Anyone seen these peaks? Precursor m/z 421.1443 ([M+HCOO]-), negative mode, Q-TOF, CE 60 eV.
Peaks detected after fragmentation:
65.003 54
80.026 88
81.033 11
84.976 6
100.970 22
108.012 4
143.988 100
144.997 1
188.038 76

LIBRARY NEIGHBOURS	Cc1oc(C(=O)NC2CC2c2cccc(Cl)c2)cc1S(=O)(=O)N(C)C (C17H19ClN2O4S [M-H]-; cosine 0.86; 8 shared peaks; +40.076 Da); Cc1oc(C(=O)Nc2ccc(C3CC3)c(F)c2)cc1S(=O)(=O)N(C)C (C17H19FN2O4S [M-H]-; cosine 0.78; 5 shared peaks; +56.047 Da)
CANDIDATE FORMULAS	C19H24N2O4S (+1.1 ppm), C12H27ClFN4O4P (+4.9 ppm), C17H27ClFN2O2P (-5.8 ppm); 109 CHNOPSFCl formulas within 10 ppm
FORMULA	C19H24N2O4S
NAME	4-(dimethylsulfamoyl)-5-methyl-N-[(1-phenylcyclobutyl)methyl]furan-2-carboxamide
SMILES	Cc1oc(C(=O)NCC2(c3ccccc3)CCC2)cc1S(=O)(=O)N(C)C
